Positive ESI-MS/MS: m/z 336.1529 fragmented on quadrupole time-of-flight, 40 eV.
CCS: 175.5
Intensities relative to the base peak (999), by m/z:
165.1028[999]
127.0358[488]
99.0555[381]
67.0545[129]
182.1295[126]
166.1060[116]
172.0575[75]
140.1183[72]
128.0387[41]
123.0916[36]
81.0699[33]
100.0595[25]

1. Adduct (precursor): [M+H]+
2. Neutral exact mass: 335.1445
3. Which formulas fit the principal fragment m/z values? 172.0575 C8H8F2NO+; 165.1028 C9H13N2O+; 127.0358 C7H5F2+; 99.0555 C4H7N2O+; 67.0545 C5H7+
4. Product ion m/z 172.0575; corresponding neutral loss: C9H12N2O
5. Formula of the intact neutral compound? C17H19F2N3O2
6. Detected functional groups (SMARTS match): amide; benzene ring; aryl fluoride
7. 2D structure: Cc1nnc(CC2CCC(NC(=O)Cc3c(F)cccc3F)C2)o1
8. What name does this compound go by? 2-(2,6-difluorophenyl)-N-[(1S,3R)-3-[(5-methyl-1,3,4-oxadiazol-2-yl)methyl]cyclopentyl]acetamide
